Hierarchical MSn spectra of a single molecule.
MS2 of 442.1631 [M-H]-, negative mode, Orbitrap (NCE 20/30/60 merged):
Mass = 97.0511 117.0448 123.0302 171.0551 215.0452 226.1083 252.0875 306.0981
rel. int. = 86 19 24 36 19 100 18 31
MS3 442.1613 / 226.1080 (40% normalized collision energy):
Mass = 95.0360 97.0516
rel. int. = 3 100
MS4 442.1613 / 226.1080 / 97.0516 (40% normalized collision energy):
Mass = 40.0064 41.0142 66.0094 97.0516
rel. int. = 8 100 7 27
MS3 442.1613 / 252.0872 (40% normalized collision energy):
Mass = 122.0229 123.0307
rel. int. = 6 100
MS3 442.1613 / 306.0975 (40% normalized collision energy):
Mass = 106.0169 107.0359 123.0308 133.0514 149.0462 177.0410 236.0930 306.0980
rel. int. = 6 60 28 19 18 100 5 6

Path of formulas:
C23H20N7O3-, minus C10H10N2O2 gives C13H10N5O-
C23H20N7O3-, minus C7H8N2O gives C16H12N5O2-
Deduce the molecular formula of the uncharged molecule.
C23H21N7O3
Ontology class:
Organoheterocyclic compounds > Benzodiazepines
Output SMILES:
O=C(CC1NC(=O)c2ccccc2NC1=O)Nc1n[nH]c(CCc2c[nH]c3ccccc23)n1
